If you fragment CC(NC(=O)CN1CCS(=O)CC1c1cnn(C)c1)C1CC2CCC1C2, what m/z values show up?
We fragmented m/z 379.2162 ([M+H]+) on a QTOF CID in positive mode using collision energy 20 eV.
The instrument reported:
# ABUNDANT
209.165 [C12H21N2O+], 271.148 [C13H23N2O2S+], 379.217 [C19H31N4O2S+]
# LESS ABUNDANT
109.076 [C6H9N2+], 149.038, 195.150 [C11H19N2O+], 223.181 [C13H23N2O+], 279.153 [C15H23N2OS+], 297.164 [C15H25N2O2S+]
# LOW ABUNDANCE
87.056 [C3H7N2O+], 123.117 [C9H15+]
